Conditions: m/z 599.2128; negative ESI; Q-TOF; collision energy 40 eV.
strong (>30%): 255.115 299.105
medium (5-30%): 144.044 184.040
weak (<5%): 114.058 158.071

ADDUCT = [2M-H]-
FORMULA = C16H16N2O4
SMILES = O=C(O)C1CCCN1C(=O)Cn1ccc(=O)c2ccccc21
